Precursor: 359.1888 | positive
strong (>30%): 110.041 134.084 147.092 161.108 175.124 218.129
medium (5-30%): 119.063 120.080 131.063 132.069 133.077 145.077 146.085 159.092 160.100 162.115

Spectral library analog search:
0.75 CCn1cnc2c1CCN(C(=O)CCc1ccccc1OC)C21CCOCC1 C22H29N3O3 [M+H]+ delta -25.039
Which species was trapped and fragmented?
[M+H]+
Which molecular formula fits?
C19H23FN4O2
Label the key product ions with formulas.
162.115 C10H14N2+, 160.100 C10H12N2+, 134.084 C8H10N2+, 120.080 C8H10N+, 110.041 C6H5FN+
What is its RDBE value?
10
Predicted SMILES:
CCn1cnc2c1CCN(C(=O)Cc1ccc(F)cn1)C21CCOCC1
Instrument:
Bruker timsTOF Pro 2
Collision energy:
60 eV
CCS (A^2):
183.6
